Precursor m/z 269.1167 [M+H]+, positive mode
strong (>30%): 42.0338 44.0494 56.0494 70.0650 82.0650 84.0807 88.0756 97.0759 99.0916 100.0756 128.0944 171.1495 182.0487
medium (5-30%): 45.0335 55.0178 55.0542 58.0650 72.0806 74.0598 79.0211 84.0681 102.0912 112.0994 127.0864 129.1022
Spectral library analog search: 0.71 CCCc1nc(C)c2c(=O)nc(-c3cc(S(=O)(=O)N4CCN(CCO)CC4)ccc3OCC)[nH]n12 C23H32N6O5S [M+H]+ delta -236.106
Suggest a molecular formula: C9H20N2O5S
Determine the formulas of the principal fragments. 99.0916 C5H11N2+, 97.0759 C5H9N2+, 88.0756 C4H10NO+, 70.0650 C4H8N+, 56.0494 C3H6N+
Name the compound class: Piperazines
Elucidated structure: O=S(=O)(O)CC(O)CN1CCN(CCO)CC1
What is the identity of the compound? HEPPSO
Which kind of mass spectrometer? Orbitrap ID-X
CE: NCE 60
